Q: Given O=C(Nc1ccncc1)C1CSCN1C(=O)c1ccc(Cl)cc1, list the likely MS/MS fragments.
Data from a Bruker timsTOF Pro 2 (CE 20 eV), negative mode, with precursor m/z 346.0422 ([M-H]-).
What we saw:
peak,Ion m/z,INTENSITY [%],Annotation
1,84.976,6,C3HOS-
2,93.046,3,C5H5N2-
3,170.967,3,
4,179.029,89,C8H7N2OS-
5,180.022,6,C9H7ClNO-
6,194.001,13,C9H5ClNO2-
7,197.978,11,C8H5ClNOS-
8,231.033,5,
9,300.054,13,C15H11ClN3O2-
10,346.041,100,C16H13ClN3O2S-
